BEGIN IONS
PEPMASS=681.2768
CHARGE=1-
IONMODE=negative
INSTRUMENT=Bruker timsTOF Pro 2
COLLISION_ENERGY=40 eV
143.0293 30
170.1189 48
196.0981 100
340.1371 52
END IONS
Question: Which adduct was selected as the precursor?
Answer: [2M-H]-
Question: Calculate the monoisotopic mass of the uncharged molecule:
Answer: 341.1409
Question: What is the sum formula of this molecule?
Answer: C15H23N3O4S
Question: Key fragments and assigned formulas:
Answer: 196.0981 C10H14NO3-, 170.1189 C9H16NO2-, 143.0293 C5H7N2OS-
Question: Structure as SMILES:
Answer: COCc1csc(NC(=O)NC(C)C2CC(C(=O)O)C2(C)C)n1
